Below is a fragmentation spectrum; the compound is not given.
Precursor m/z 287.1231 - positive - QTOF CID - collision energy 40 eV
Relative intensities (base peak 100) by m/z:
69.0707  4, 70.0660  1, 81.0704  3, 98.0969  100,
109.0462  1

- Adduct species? [M+H]+
- Anyone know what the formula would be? C13H19FN2O2S
- Resolved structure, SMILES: C1CCC(NS(=O)(=O)c2c(C)cccc2F)CCN1
